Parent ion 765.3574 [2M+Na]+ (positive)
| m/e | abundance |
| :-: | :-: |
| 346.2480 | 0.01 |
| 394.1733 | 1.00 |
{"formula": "C20H25N3O4", "fragments": "394.1733 C20H25N3NaO4+", "instrument": "Bruker timsTOF Pro 2", "collision_energy": "40 eV", "ccs": "272.0"}
